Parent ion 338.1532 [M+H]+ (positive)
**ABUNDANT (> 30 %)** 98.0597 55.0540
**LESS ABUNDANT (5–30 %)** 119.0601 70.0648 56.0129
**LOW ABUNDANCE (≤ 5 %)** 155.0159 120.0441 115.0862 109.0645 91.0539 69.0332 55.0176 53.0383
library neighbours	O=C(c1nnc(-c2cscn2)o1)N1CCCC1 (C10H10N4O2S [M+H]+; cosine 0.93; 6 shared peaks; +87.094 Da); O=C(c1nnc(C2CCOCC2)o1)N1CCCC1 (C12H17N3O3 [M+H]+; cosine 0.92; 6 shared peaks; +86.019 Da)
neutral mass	337.1460
candidate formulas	C16H23N3O3S (-0.3 ppm), C14H25FNO5P (+1.4 ppm), C16H26ClF2NS (+4.9 ppm); 23 CHNOPSFCl formulas within 5 ppm
formula	C16H23N3O3S
smiles	Cc1ccc(S(=O)(=O)N2CCN(C(=O)N3CCCC3)CC2)cc1
instrument	Orbitrap ID-X
collision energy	NCE 60%
